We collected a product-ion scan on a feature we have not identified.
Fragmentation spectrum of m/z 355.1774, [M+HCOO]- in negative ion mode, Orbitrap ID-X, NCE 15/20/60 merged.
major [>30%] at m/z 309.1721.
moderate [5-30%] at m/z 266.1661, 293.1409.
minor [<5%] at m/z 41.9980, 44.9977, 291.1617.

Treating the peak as [M+HCOO]- leaves a neutral of 355.1774 - 44.9982 = 310.1792 Da.
Formula: C18H22N4O, -0.5 ppm, RDBE 10 (one of 12 candidates at 5 ppm).
Interpreting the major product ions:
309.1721 C18H21N4O-, loss of formic acid from the adduct (CH2O2)
293.1409 C17H17N4O-, loss of C2H6O2
291.1617 C18H19N4-, loss of CH4O3
266.1661 C17H20N3-, loss of C2H3NO3
Product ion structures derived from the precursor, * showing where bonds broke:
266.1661 *c1ccc(Nc2cc(C(C)(C)C)nc(C3CC3)n2)cc1
Assigned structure CC(C)(C)c1cc(Nc2ccc(C(N)=O)cc2)nc(C2CC2)n1; molecular formula C18H22N4O.
